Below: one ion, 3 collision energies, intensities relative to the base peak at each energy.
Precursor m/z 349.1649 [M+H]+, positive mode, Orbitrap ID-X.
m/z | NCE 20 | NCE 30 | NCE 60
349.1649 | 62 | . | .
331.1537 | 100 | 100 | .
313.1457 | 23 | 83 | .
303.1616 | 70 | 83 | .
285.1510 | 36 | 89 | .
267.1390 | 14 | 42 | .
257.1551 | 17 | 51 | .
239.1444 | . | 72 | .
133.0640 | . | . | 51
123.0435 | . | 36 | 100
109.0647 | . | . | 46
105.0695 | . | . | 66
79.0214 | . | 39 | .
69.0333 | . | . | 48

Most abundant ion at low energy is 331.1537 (C19H23O5+); at high energy it is 123.0435 (C7H7O2+).
What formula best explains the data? C19H24O6. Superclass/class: Steroid lactones. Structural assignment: CC1=CC(=O)C(O)C2(C)C1CC(=O)C1(C)C3C(=O)OC(C3C)C(O)C12. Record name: Eurycomalactone. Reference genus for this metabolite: Eurycoma.
